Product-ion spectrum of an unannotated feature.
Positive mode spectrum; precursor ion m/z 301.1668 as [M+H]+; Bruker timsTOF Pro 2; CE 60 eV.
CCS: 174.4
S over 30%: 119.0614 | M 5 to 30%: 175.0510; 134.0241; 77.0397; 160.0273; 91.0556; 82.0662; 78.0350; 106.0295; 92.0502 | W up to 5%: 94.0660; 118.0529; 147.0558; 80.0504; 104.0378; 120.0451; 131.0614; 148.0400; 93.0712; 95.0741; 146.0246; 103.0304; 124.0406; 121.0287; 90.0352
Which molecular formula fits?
C16H20N4O2
Enter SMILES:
Cn1cc(-c2ccoc2C(=O)NC2CC(N)C23CCC3)cn1
